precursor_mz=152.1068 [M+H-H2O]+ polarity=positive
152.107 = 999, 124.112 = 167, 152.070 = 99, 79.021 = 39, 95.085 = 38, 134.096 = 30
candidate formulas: C9H15NO2 (-1.1 ppm)
formula: C9H15NO2
fragments: 134.096 C9H12N+; 124.112 C8H14N+; 95.085 C7H11+
groups: carboxylic acid, secondary amine, piperidine
smiles: O=C(O)C1C2CCCC1CNC2
instrument: Orbitrap ID-X
collision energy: NCE 20
